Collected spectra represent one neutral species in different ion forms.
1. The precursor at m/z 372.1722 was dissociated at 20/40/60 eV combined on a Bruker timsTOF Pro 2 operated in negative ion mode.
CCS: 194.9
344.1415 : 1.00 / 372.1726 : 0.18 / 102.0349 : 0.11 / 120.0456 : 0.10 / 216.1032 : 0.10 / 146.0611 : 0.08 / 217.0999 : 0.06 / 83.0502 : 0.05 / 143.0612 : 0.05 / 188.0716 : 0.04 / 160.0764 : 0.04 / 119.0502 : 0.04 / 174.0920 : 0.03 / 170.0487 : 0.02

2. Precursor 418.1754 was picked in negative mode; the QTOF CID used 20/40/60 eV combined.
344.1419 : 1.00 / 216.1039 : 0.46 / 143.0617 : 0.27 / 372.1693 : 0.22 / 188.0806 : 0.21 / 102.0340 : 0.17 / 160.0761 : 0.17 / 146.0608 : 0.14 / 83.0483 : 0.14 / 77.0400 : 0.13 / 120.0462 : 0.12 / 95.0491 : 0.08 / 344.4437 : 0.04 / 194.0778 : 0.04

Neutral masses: 373.1795 from 372.1722 as [M-H]-, 373.1772 from 418.1754 as [M+HCOO]-.
Q: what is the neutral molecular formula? C23H23N3O2
Which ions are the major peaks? from the [M-H]- precursor, 344.1415 C21H18N3O2-; 217.0999 C12H13N2O2-; 146.0611 C9H8NO-; 120.0456 C7H6NO-; 102.0349 C7H4N-
Can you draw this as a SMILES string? N#Cc1ccc(C2(NC(=O)C3CCN(C(=O)c4ccccc4)C3)CCC2)cc1
What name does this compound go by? 1-benzoyl-N-[1-(4-cyanophenyl)cyclobutyl]pyrrolidine-3-carboxamide
